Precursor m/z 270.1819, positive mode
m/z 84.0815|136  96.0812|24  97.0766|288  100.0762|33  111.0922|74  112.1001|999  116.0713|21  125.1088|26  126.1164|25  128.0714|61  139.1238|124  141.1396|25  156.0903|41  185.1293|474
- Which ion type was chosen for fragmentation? [M+H]+
- Which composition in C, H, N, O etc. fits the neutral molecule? C13H23N3O3
- Compound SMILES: CC(C(=O)O)N1CCN(C(C)C(=O)NC2CC2)CC1
- Instrument: Bruker timsTOF Pro 2
- CE: 40 eV
- CCS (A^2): 165.1
